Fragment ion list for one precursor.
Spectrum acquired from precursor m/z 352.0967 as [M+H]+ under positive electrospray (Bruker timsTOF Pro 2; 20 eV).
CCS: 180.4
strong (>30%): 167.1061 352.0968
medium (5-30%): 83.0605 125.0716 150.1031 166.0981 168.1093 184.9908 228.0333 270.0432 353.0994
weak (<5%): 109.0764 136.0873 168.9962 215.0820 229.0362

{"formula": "C15H17N3O5S", "smiles": "Cn1cc(C2CN(S(=O)(=O)c3ccc4c(c3)OCO4)CCO2)cn1"}
